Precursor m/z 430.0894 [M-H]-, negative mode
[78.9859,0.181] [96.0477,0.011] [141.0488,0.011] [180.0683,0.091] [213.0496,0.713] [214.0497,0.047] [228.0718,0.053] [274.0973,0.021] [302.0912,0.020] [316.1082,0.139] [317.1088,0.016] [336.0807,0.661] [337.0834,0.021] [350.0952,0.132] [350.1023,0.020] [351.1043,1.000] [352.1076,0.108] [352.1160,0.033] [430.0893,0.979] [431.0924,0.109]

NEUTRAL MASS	431.0973
CANDIDATE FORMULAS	C20H21N3O4S2 (-1.6 ppm), C14H21Cl2F2N5O4 (+6.5 ppm), C11H23ClF4N5O2PS (+7.4 ppm); 246 CHNOPSFCl formulas within 10 ppm
FORMULA	C20H21N3O4S2
FRAGMENTS	351.1043 C19H17N3O2S-; 350.0952 C19H16N3O2S-; 336.0807 C18H14N3O2S-; 213.0496 C12H9N2S-; 78.9859 CH3O2S-
RDBE	12
SMILES	CC1Cc2cc(-c3csc(CC(=O)NCc4ccco4)n3)ccc2N1S(C)(=O)=O
INSTRUMENT	Bruker timsTOF Pro 2
COLLISION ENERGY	20/40/60 eV combined
CCS	206.1
